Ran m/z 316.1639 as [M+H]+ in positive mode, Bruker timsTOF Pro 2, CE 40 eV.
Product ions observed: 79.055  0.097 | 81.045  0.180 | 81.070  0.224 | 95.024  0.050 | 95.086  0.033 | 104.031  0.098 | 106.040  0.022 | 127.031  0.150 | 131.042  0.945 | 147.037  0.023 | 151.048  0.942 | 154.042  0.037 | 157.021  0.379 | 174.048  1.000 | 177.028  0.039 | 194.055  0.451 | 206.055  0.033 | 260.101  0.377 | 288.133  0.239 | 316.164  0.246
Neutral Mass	315.1558
Precursor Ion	C15H21F3N3O+
Formula	C15H20F3N3O
Rdbe	6
Groups	amide, pyrazole, trifluoromethyl
Smiles	O=C(NCC1(C2CCC2)CCC1)c1ccnn1CC(F)(F)F
Name	N-({[1,1'-bi(cyclobutane)]-1-yl}methyl)-1-(2,2,2-trifluoroethyl)-1H-pyrazole-5-carboxamide
